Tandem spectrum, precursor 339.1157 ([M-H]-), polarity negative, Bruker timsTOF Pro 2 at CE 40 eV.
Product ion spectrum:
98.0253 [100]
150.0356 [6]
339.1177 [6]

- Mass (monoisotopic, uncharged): 340.1223
- Give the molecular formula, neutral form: C19H17FN2O3
- Label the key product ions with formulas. 150.0356 C8H5FNO-
- Elucidated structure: Cc1cc(F)ccc1NC(=O)c1ccc(CN2C(=O)CCC2=O)cc1
- Compound: 4-[(2,5-dioxopyrrolidin-1-yl)methyl]-N-(4-fluoro-2-methylphenyl)benzamide
